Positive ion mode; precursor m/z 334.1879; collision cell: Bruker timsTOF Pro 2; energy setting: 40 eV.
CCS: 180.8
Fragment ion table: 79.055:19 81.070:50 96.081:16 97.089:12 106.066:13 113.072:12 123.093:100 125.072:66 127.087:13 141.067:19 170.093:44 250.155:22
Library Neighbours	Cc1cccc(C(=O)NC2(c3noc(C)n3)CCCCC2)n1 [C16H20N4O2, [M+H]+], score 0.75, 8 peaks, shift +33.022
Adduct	[M+H]+
Neutral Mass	333.1801
Formula	C16H23N5O3
Precursor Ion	C16H24N5O3+
Fragments	250.155 C13H20N3O2+, 170.093 C7H12N3O2+, 125.072 C6H9N2O+, 123.093 C7H11N2+, 81.070 C6H9+
Rdbe	8
Smiles	c1(CNC2(c3noc(C)n3)CCCCC2)cc(=O)n(C)c(=O)n1C
